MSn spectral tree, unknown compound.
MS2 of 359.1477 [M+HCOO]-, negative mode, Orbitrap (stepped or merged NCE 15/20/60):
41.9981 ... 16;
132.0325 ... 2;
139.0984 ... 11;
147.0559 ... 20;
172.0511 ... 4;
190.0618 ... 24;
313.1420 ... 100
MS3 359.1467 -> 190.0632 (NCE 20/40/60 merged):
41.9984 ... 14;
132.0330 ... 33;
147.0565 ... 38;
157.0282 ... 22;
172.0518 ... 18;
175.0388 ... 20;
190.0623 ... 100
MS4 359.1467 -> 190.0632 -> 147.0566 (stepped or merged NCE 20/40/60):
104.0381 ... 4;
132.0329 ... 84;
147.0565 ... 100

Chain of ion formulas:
C16H19N6O4- -(C7H11N3O2)-> C9H8N3O2- -(CHNO)-> C8H7N2O-
1. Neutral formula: C15H18N6O2
2. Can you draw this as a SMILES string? CC(C)c1n[nH]c(CNC(=O)c2ccc3[nH]c(=O)n(C)c3c2)n1
